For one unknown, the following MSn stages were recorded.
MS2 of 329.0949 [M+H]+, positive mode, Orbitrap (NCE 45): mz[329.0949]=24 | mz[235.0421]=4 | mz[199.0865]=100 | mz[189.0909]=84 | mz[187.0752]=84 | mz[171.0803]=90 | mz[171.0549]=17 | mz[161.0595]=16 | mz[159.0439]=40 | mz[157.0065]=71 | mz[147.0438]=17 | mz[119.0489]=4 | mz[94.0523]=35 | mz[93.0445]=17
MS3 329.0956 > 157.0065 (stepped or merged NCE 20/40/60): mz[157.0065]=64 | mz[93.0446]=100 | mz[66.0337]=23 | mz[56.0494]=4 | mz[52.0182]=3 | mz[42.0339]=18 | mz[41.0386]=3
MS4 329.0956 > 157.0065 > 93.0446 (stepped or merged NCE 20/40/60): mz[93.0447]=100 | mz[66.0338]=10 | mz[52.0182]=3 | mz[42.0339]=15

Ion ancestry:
C17H17N2O3S+ -(C12H12O)-> C5H5N2O2S+ -(O2S)-> C5H5N2+
- Give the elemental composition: C17H16N2O3S
- Structure, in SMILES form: CCOc1ccc2cc(S(=O)(=O)Nc3ccncc3)ccc2c1
- Name: 6-ethoxy-N-(4-pyridinyl)-2-naphthalenesulfonamide
